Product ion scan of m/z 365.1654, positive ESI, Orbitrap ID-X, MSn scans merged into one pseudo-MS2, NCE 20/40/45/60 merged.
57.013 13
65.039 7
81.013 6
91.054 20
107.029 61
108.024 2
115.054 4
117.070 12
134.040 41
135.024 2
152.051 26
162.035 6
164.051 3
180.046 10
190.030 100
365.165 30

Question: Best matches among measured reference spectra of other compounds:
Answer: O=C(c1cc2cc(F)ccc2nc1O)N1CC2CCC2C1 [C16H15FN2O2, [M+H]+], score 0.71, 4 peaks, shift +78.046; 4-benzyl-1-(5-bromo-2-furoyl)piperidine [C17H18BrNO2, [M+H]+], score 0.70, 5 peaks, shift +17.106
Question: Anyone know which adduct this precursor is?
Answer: [M+H]+
Question: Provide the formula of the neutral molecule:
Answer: C22H21FN2O2
Question: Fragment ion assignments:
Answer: 190.030 C10H5FNO2+; 134.040 C8H5FN+; 117.070 C9H9+; 91.054 C7H7+; 65.039 C5H5+
Question: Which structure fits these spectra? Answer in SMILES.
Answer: CC1C(Cc2ccccc2)CCN1C(=O)c1cc(F)c2[nH]c(=O)ccc2c1
